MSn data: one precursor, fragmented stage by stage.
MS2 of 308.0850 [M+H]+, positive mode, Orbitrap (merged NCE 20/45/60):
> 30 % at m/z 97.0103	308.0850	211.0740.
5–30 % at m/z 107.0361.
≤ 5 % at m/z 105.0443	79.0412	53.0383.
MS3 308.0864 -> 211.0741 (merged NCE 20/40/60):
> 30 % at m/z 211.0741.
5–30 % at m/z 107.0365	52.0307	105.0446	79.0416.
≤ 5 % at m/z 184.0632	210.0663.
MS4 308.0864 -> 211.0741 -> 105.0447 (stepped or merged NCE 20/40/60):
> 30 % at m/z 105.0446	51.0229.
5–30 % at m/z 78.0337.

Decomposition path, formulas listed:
C17H14N3OS+ -(C5H5S)-> C12H9N3O+ -(C6H4NO)-> C6H5N2+
{"formula": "C17H13N3OS", "smiles": "c1cncc(-c2nc3cc(NCc4cccs4)ccc3o2)c1", "name": "2-(pyridin-3-yl)-N-(thiophen-2-ylmethyl)-1,3-benzoxazol-5-amine"}
